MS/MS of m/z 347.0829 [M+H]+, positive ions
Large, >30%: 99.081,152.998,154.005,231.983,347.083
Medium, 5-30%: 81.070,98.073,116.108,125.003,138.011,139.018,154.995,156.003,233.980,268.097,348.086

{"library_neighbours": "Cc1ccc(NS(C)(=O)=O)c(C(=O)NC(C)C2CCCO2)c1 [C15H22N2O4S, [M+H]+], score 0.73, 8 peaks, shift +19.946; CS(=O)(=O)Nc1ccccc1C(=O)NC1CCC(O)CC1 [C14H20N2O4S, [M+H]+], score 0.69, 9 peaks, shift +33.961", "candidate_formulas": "C14H19ClN2O4S (+0.6 ppm), C23H10N2O2 (+4.0 ppm), C13H22ClF2O2PS (+6.2 ppm); 114 CHNOPSFCl formulas within 10 ppm", "formula": "C14H19ClN2O4S", "precursor_ion": "C14H20ClN2O4S+", "groups": "amide, aniline nitrogen, sulfonamide, benzene ring, aryl chloride", "name": "5-chloro-2-methanesulfonamido-N-[1-(oxolan-2-yl)ethyl]benzamide", "smiles": "c1(C(=O)NC(C)C2CCCO2)cc(Cl)ccc1NS(C)(=O)=O", "instrument": "Bruker timsTOF Pro 2", "collision_energy": "20/40/60 eV combined", "ccs": "172.8"}
